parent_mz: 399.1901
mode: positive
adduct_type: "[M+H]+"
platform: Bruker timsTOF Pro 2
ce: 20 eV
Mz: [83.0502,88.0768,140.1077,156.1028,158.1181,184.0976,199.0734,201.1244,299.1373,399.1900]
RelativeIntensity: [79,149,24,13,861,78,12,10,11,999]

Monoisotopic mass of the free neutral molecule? 398.1817. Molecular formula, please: C20H25F3N2O3. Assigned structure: C1C(NC(=O)N2CC(C)OC3(CCOC3)C2)CC1c1cccc(C(F)(F)F)c1.
